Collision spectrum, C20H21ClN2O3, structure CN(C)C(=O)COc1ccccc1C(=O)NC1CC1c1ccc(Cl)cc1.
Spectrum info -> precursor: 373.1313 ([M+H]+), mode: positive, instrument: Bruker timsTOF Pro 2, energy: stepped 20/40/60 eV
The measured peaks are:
intense | 206.082 [C11H12NO3+]
moderate | 86.060 [C4H8NO+] / 116.062 [C9H8+] / 135.045 [C8H7O2+] / 151.031 [C9H8Cl+] / 178.087 [C10H12NO2+] / 373.131 [C20H22ClN2O3+]
faint | 115.055 [C9H7+]
